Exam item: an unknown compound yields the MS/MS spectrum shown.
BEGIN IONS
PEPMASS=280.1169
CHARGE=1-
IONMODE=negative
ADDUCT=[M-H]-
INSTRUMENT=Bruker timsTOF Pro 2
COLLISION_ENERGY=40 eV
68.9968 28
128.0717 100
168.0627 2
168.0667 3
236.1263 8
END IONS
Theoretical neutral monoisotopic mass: 281.1239
Elemental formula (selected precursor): C12H17F3NO3-
Can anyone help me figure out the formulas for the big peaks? 236.1263 C11H17F3NO-; 128.0717 C6H10NO2-; 68.9968 CF3-
m/z 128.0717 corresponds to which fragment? C6H10NO2-
Precursor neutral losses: CO2 (carbon dioxide) to 236.1263
Which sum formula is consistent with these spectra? C12H18F3NO3
Note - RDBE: 3
Which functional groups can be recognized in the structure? carboxylic acid, amide, pyrrolidine, trifluoromethyl
Structure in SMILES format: O=C(CC(C)(C)C(F)(F)F)N1CCCC1CC(=O)O
